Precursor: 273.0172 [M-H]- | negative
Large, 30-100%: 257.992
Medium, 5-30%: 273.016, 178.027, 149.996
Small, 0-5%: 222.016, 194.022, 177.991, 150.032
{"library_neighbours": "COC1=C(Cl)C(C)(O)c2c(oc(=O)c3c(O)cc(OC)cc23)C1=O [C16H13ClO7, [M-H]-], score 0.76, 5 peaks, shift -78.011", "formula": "C11H11ClO6", "class": "Benzene and substituted derivatives / Benzoic acids and derivatives", "smiles": "COc1c(O)c(Cl)c2c(c1O)C(=O)OC(C)C2O", "instrument": "Orbitrap ID-X", "collision_energy": "NCE 30"}
